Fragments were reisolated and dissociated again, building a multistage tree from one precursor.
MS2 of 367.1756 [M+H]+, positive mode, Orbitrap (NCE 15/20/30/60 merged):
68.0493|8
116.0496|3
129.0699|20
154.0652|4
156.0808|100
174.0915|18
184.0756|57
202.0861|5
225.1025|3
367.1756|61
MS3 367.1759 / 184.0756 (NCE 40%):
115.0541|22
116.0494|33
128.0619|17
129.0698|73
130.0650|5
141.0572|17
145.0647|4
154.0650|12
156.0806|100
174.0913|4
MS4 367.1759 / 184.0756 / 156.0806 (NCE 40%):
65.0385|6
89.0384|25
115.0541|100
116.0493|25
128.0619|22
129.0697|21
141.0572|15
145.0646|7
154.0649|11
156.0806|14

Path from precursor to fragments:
C20H23N4O3+, minus C8H13N3O2 gives C12H10NO+, minus CO gives C11H10N+
- What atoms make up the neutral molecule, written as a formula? C20H22N4O3
- Suggested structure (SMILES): CCc1nnc(C2CC(O)CN2C(=O)c2cc3ccc(C)cc3nc2C)o1
